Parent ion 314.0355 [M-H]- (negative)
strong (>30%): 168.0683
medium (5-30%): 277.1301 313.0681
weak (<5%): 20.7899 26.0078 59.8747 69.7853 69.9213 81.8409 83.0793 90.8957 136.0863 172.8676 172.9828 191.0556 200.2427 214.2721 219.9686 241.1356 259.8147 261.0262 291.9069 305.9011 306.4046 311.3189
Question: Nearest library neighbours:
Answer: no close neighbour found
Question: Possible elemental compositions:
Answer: C14H15Cl2NO3 (-0.4 ppm), C9H15Cl2F4NO2 (+3.7 ppm), C10H10ClF4N3O2 (+9.6 ppm); 68 CHNOPSFCl formulas within 10 ppm
Question: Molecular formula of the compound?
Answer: C14H15Cl2NO3
Question: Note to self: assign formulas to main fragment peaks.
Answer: 168.0683 C8H10NO3-
Question: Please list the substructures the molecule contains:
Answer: carboxylic acid; amide; benzene ring; aryl chloride
Question: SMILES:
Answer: N(C(=O)c1c(Cl)cccc1Cl)C1CCC(C(=O)O)CC1
Question: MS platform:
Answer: Bruker timsTOF Pro 2
Question: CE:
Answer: 20 eV
Question: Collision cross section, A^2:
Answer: 174.1
